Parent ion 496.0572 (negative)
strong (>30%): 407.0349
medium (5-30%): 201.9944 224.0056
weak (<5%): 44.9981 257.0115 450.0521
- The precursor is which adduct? [M+HCOO]-
- what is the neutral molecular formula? C18H13ClF3N7S
- Note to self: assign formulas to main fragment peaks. 224.0056 C9H7ClN3S-
- SMILES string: c1(-c2nnc(SCc3nnnn3-c3ccc(C(F)(F)F)cc3)n2C)ccccc1Cl
- MS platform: Orbitrap ID-X
- Energy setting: 20% (normalized)
